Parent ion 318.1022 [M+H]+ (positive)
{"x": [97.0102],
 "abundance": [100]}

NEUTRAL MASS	317.0946
CANDIDATE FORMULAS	C14H15N5O2S (+0.9 ppm), C9H10F3N9O (-3.5 ppm), C9H16ClN9S (+3.6 ppm); 28 CHNOPSFCl formulas within 5 ppm
FORMULA	C14H15N5O2S
GROUPS	methoxy, benzene ring, thiophene
SMILES	COc1cc(CNc2nn[nH]n2)ccc1OCc1cccs1
INSTRUMENT	Orbitrap ID-X
COLLISION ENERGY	NCE 60
